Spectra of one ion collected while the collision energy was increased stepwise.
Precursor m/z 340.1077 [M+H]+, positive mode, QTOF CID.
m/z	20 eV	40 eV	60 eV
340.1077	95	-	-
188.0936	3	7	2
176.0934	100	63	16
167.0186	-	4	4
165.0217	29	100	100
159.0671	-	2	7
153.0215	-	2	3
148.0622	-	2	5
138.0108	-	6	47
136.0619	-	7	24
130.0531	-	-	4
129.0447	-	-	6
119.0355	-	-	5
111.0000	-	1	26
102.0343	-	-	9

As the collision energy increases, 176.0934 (C8H10N5+) gives way to 165.0217 (C8H6ClN2+) as the dominant ion.
Fragments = 176.0934 C8H10N5+; 165.0217 C8H6ClN2+; 136.0619 C5H6N5+
Formula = C16H14ClN7
Smiles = Clc1ccc2[nH]c(CNc3ncnc4c3ncn4C3CC3)nc2c1
Name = N-[(5-chloro-1H-1,3-benzodiazol-2-yl)methyl]-9-cyclopropyl-9H-purin-6-amine
